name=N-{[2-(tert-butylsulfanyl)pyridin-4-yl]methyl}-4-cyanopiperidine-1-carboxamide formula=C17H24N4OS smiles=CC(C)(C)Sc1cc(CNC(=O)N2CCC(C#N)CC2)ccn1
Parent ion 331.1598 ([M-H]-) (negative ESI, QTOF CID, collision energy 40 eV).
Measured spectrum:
- below 5%: 221.0807, 221.0774 [C11H13N2OS-], 136.9944
- 5-30%: 221.0726, 165.0203, 164.0049 [C7H4N2OS-], 162.9953 [C7H3N2OS-], 137.0167 [C6H5N2S-], 109.0759 [C6H9N2-], 107.0608 [C6H7N2-]
- above 30% of base peak: 166.0696 [C9H12NS-], 165.0119 [C7H5N2OS-], 135.0023 [C6H3N2S-], 110.0068 [C5H4NS-], 108.9991 [C5H3NS-]
CCS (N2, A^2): 188.8
